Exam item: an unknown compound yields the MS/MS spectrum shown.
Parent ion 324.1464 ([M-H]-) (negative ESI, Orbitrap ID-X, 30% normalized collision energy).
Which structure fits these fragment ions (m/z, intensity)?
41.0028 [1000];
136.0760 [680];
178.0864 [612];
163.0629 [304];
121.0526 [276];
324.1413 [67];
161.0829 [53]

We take [M-H]-, so the intact neutral weighs 324.1464 + 1.0073 = 325.1537 Da.
15 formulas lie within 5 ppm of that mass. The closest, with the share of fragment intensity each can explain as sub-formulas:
C17H19N5O2 -0.6 ppm, 100%
C12H19F4N5O +3.4 ppm, 88%
C14H20FN5O3 -4.1 ppm, 100%
Rather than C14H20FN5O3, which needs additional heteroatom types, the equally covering C17H19N5O2 is selected (-0.6 ppm, RDBE 11).
Main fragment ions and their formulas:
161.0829 C8H9N4-, loss of C9H9NO2
41.0028 C2HO-, loss of C15H17N5O
Compound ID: 3-({IMIDAZO[1,2-A]PYRAZIN-3-YL}AMINO)-N-(4-METHOXY-2-METHYLPHENYL)PROPANAMIDE; molecular formula C17H19N5O2; SMILES COc1ccc(NC(=O)CCNc2cnc3cnccn23)c(C)c1
